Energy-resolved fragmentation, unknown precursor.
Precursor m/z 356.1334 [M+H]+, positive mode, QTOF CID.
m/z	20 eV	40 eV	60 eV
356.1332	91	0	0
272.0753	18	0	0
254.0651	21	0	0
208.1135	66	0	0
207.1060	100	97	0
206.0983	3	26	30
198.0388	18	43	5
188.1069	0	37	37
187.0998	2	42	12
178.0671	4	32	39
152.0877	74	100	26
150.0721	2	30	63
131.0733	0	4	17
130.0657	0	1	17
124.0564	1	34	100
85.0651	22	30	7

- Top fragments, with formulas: 272.0753 C12H15FNO3S+; 254.0651 C12H13FNO2S+; 208.1135 C12H15FNO+; 206.0983 C12H13FNO+; 198.0388 C9H9FNOS+; 188.1069 C12H14NO+; 178.0671 C10H9FNO+; 152.0877 C9H11FN+
- Which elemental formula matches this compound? C17H22FNO4S
- Write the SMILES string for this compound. C1CC(S(=O)(=O)C(C)C(=O)N2CCCc3cccc(F)c32)CCO1
- Name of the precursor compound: 1-(8-fluoro-1,2,3,4-tetrahydroquinolin-1-yl)-2-(oxane-4-sulfonyl)propan-1-one
